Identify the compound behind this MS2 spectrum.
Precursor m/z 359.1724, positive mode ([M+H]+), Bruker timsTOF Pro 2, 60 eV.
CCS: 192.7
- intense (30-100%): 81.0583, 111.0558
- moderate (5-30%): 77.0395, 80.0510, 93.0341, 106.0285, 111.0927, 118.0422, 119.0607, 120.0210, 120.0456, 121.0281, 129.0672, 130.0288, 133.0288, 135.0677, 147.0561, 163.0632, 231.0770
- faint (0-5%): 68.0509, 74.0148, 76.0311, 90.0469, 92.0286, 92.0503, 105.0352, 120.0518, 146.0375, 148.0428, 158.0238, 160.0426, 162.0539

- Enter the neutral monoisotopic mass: 358.1641
- Which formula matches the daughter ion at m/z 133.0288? C8H5O2+
- Interpret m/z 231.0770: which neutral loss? C6H12N2O
- Are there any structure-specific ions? 77.0395 = phenyl
- Give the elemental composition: C18H22N4O4
- How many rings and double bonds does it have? 10
- Output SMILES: CCc1nc(COc2ccc(C(=O)N3CCNC(=O)CC3C)cc2)no1
- Putative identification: 1-{4-[(5-ethyl-1,2,4-oxadiazol-3-yl)methoxy]benzoyl}-7-methyl-1,4-diazepan-5-one
